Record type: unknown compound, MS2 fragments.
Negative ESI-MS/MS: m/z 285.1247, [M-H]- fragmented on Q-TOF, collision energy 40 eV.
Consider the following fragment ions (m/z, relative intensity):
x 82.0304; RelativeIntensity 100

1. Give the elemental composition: C16H18N2O3
2. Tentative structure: Cc1cc(C2CCCN2Cc2ccccc2C(=O)O)no1
